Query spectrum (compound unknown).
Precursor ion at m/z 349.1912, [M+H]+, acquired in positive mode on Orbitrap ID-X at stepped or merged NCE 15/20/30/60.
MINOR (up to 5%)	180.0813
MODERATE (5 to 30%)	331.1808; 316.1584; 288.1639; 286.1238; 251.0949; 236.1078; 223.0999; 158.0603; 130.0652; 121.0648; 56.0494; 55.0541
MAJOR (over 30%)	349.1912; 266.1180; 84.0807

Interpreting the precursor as [M+H]+ gives M = 349.1912 - 1.0073, i.e. 348.1839 Da.
Exam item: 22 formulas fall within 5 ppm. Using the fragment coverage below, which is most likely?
C13H26FN6O2P +0.1 ppm, 86%
C22H24N2O2 +0.4 ppm, 98%
C14H25F5N2O2 +0.9 ppm, 81%
C12H22F2N8O2 +1.6 ppm, 91%
C14H28N4O4S +2.3 ppm, 88%
Most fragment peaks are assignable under C22H24N2O2, so it is kept (+0.4 ppm, RDBE 12).
Here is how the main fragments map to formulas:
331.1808 C22H23N2O+, loss of water (H2O)
266.1180 C17H16NO2+, loss of C5H9N
236.1078 C16H14NO+, loss of C6H11NO
223.0999 C15H13NO+, loss of C7H12NO
158.0603 C10H8NO+, loss of C12H17NO
84.0807 C5H10N+, loss of C17H15NO2; tetrahydropyridinium (piperidine type)
56.0494 C3H6N+, loss of C19H19NO2
Substructure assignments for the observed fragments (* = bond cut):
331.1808 *C(c1cc(-c2ccc(OC)cc2)nc2ccccc12)C1CCCCN1
266.1180 *C(O)c1cc(-c2ccc(OC)cc2)nc2ccccc12
236.1078 *c1cc(-c2ccc(OC)cc2)nc2ccccc12
158.0603 *c1cc(C(*)O)c2ccccc2n1
Annotation: COc1ccc(-c2cc(C(O)C3CCCCN3)c3ccccc3n2)cc1, C22H24N2O2
